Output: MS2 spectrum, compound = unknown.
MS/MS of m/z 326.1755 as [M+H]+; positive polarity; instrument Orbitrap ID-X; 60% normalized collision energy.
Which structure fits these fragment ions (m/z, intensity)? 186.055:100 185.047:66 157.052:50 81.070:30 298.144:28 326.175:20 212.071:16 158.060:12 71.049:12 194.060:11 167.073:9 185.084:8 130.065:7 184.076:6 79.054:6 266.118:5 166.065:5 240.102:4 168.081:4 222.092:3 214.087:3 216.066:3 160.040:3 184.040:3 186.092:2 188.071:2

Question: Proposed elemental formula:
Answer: C20H23NO3
Question: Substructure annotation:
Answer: ketone; methoxy; benzene ring; pyridine
Question: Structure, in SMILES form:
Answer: COC1CCC(C(=O)c2ccc3nc4c(cc3c2)CCCO4)CC1
